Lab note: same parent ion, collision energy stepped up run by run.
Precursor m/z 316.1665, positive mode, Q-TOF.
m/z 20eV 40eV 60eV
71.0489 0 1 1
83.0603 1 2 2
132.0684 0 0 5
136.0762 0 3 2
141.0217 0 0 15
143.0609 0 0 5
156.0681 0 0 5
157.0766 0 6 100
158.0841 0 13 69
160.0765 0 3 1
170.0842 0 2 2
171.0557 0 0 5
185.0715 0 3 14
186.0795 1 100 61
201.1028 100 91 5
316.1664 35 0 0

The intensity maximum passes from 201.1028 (C12H13N2O+) at low energy to 157.0766 (C10H9N2+) at high energy.
ADDUCT: [M+H]+
FRAGMENTS: 201.1028 C12H13N2O+; 186.0795 C11H10N2O+; 185.0715 C11H9N2O+; 158.0841 C10H10N2+; 157.0766 C10H9N2+
FORMULA: C17H21N3O3
SMILES: COc1cccc(C(NC(=O)C2CCCO2)c2nccn2C)c1
